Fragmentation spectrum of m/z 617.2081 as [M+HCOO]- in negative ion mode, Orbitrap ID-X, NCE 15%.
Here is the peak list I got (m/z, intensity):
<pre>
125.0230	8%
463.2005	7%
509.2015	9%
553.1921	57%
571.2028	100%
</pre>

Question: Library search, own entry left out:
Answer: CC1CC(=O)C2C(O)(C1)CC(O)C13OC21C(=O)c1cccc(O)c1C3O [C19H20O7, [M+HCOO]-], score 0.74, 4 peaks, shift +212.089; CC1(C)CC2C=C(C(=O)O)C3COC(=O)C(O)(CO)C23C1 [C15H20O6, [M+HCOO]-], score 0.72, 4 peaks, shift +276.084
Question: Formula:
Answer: C26H36O14
Question: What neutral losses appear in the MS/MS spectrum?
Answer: CH2O2 (formic acid from the adduct) to 571.2028
Question: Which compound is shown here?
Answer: Eurycomanol 2-O-
Question: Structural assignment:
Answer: C=C1C(O)C2(O)OCC34C(CC5C(C)=CC(OC6OC(CO)C(O)C(O)C6O)C(O)C5(C)C23)OC(=O)C(O)C14O
Question: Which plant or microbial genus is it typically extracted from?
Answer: Eurycoma
